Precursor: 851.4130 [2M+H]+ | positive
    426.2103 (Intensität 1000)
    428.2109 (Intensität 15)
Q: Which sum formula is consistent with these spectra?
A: C25H31NO3S
Q: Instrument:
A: Bruker timsTOF Pro 2
Q: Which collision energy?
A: 40 eV
Q: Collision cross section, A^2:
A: 289.1
